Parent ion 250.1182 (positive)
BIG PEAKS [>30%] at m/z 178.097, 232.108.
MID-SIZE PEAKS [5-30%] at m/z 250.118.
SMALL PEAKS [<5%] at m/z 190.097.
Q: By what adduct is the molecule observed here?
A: [M+H]+
Q: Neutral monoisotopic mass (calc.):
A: 249.1113
Q: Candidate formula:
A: C12H15N3O3
Q: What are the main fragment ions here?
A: 232.108 C12H14N3O2+; 178.097 C9H12N3O+
Q: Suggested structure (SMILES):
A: Cn1nc2c(c(C)cc(=O)n2CCC(=O)O)c1C
Q: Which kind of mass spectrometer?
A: Orbitrap ID-X
Q: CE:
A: 20% (normalized)
